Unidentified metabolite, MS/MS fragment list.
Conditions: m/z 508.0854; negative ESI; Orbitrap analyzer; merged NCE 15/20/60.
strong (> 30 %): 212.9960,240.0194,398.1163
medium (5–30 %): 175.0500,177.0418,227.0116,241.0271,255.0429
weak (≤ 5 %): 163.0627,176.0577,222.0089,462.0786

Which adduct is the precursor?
[M+HCOO]-
Write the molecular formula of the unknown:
C20H21N3O6S2
2D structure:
COc1ccc(N2C(=O)CCS2(=O)=O)cc1S(=O)(=O)NCCc1c[nH]c2ccccc12
